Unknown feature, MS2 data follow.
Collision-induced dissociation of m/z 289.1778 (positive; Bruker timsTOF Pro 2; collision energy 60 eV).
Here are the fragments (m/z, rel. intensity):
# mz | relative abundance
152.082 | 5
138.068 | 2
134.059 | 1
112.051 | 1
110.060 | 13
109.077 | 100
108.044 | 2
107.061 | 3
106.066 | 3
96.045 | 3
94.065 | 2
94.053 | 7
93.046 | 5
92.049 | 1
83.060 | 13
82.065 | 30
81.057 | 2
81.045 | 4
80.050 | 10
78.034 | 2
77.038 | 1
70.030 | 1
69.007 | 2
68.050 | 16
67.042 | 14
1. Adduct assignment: [M+H]+
2. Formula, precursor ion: C14H21N6O+
3. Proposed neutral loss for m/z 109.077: C8H12N4O
4. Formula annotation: C14H20N6O
5. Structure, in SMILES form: Cn1cc(CCN2CCC(c3cc(O)nc(N)n3)C2)cn1
